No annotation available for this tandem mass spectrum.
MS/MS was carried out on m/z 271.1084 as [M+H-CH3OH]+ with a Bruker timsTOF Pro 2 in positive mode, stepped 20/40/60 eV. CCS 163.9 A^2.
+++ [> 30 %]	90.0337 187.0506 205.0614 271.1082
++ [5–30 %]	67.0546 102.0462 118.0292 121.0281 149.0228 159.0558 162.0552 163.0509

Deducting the [M+H-CH3OH]+ adduct from the precursor gives 271.1084 + 31.0189 = 302.1273 Da.
Even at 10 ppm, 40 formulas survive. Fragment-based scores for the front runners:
C9H18N8O2S 0.0 ppm, 90%
C16H18N2O4 +2.3 ppm, 100%
C11H19ClN6O2 +5.1 ppm, 93%
C10H19N6O3P +5.7 ppm, 100%
C9H15FN8O3 +7.4 ppm, 100%
Tied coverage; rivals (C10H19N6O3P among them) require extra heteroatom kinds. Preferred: C16H18N2O4, +2.3 ppm, RDBE 9.
Fragment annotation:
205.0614 C10H9N2O3+, loss of C5H6
187.0506 C10H7N2O2+, loss of C5H8O
163.0509 C8H7N2O2+, loss of C7H8O
159.0558 C9H7N2O+, loss of C6H8O2
121.0281 C7H5O2+, loss of C8H10N2O
102.0462 C8H6+, loss of C7H9N2O3
67.0546 C5H7+, loss of C10H8N2O3
Best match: COC1CCCC1OC(=O)c1cccc(-c2nnc(C)o2)c1 [C16H18N2O4]
